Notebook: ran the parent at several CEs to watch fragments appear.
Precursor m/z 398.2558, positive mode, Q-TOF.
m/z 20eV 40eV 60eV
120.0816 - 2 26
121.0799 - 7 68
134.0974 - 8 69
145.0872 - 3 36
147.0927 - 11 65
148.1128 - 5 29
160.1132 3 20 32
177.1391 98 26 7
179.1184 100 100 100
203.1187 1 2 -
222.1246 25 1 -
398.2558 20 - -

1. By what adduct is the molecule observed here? [M+H]+
2. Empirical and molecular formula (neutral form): C22H31N5O2
3. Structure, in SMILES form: COCCn1cc2c(n1)C(NC(=O)N1Cc3ccccc3N(C)CC1C)CCC2
